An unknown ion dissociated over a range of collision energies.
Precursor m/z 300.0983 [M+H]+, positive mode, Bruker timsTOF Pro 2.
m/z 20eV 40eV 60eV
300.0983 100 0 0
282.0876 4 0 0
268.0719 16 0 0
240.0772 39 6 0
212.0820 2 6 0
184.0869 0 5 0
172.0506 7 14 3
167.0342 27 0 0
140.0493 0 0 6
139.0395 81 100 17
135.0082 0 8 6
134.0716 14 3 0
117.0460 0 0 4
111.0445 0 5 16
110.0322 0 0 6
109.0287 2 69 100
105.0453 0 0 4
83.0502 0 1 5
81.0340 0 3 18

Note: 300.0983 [C15H14N3O4+] is the top peak at low CE, replaced by 109.0287 [C6H5O2+] once the energy is high.
What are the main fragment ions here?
268.0719 C14H10N3O3+; 240.0772 C13H10N3O2+; 167.0342 C8H7O4+; 139.0395 C7H7O3+; 134.0716 C7H8N3+; 111.0445 C6H7O2+; 109.0287 C6H5O2+; 81.0340 C5H5O+
Molecular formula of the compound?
C15H13N3O4
Assigned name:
methyl 2-{3-[(1H-indazol-5-yl)carbamoyl]furan-2-yl}acetate
In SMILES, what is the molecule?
COC(=O)Cc1occc1C(=O)Nc1ccc2[nH]ncc2c1
